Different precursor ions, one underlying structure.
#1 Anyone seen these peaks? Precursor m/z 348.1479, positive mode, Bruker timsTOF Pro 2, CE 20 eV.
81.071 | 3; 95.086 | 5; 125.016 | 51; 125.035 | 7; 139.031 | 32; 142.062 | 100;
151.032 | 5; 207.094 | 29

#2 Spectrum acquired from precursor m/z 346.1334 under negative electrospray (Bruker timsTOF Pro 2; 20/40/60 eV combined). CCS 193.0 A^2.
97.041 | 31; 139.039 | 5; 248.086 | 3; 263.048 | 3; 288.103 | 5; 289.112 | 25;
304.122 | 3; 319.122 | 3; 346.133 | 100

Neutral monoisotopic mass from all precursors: 347.1406 from 348.1479 as [M+H]+; 347.1407 from 346.1334 as [M-H]-.
Neutral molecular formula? C18H22ClN3O2. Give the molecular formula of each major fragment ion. from the [M+H]+ precursor, 207.094 C13H16Cl+, 142.062 C5H8N3O2+, 139.031 C8H8Cl+, 125.035 C5H5N2O2+, 125.016 C7H6Cl+. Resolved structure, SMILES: Cc1nnc(CC(=O)NC(c2cccc(Cl)c2)C2CCCCC2)o1.
